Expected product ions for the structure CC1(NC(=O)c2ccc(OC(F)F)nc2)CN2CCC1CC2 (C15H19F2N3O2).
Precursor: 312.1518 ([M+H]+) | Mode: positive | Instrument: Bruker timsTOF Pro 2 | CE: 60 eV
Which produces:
77.0399 = 8 | 79.0552 = 12 | 80.0509 = 16 | 81.0583 = 13 | 81.0708 = 4 | 82.0661 = 20 | 91.0556 = 7 | 94.0296 = 11 | 94.0662 = 20 | 95.0864 = 10 | 96.0818 = 66 | 108.0822 = 18 | 109.0894 = 16 | 121.0405 = 36 | 122.0251 = 100 | 123.0568 = 5 | 124.1128 = 14 | 139.0508 = 4 | 171.0374 = 7 | 172.0210 = 16
Ion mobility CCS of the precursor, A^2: 179.1
